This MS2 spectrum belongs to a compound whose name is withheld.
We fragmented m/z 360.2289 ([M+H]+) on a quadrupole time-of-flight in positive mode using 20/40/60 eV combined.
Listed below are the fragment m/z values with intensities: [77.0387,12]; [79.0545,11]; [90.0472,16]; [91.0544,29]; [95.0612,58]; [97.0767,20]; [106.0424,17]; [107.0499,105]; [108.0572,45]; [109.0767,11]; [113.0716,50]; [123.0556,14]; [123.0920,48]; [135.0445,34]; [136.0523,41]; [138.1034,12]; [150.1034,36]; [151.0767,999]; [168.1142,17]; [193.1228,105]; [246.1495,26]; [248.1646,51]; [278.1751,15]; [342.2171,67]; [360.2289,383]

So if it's [M+H]+, the molecule itself is 360.2289 - 1.0073 = 359.2216 Da.
10 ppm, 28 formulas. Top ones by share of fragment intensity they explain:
C13H29N9OS +0.1 ppm, 100%
C20H29N3O3 +2.0 ppm, 100%
C15H30ClN7O +4.4 ppm, 100%
C14H30N7O2P +4.9 ppm, 100%
C13H26FN9O2 +6.3 ppm, 100%
Tied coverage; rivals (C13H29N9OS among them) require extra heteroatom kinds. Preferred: C20H29N3O3, +2.0 ppm, RDBE 8.
Interpreting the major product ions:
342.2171 C20H28N3O2+, loss of water (H2O)
248.1646 C15H22NO2+, loss of C5H8N2O
193.1228 C12H17O2+, loss of C8H13N3O
151.0767 C9H11O2+, loss of C11H19N3O
123.0920 C7H11N2+, loss of C13H19NO3
113.0716 C5H9N2O+, loss of C15H21NO2
108.0572 C5H6N3+, loss of C15H24O3
107.0499 C7H7O+, loss of C13H23N3O2; hydroxybenzyl
95.0612 C5H7N2+, loss of C15H23NO3
Cleavage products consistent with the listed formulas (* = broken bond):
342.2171 *CCC(NC(CC)Cc1ccc(OC)c(OC)c1)C(*)c1nccn1C
193.1228 *C(CC)Cc1ccc(OC)c(OC)c1
151.0767 *Cc1ccc(OC)c(OC)c1
113.0716 *OC(*)c1nccn1C
So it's C(c1ccc(OC)c(OC)c1)C(CC)NC1CCOC1c1nccn1C, which fits C20H29N3O3.
